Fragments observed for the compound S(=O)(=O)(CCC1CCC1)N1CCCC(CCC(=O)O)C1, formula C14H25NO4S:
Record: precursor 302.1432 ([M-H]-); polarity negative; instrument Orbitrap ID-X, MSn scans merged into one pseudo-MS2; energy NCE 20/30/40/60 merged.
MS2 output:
156.1028 100
63.9623 61
258.1530 56
176.0749 38
64.9702 32
302.1432 16
91.9812 2
